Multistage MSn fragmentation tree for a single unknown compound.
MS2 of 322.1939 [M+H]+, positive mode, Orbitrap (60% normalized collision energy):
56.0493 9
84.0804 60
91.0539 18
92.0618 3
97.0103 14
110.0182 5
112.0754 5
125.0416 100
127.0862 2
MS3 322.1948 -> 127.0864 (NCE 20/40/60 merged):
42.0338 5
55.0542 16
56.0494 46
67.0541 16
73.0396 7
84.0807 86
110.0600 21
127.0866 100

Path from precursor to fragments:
C17H28N3OS+ -(C11H17NS)-> C6H11N2O+
formula: C17H27N3OS
smiles: CCc1ccc(CNC(=O)N2CCCC(N3CCCC3)C2)s1
